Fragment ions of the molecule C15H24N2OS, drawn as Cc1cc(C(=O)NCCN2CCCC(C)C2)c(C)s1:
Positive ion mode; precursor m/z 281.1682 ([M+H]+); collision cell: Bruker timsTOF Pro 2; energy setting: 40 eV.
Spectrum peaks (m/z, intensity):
above 30% of base peak: 182.064 139.022. 5-30%: 111.027. below 5%: 184.061 126.128.
